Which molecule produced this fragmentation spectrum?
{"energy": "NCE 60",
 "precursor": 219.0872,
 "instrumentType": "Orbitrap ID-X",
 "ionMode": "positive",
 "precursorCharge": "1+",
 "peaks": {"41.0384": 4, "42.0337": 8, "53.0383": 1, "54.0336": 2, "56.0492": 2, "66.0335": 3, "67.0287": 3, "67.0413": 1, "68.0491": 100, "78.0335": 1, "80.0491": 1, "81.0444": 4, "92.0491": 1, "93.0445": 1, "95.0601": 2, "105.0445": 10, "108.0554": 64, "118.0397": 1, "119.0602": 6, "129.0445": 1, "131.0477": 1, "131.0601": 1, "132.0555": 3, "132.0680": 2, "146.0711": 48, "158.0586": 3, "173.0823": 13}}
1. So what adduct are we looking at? [M+H]+
2. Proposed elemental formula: C10H10N4O2
3. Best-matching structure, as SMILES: C(=O)(O)c1nc(-c2ccn(C)n2)ncc1C
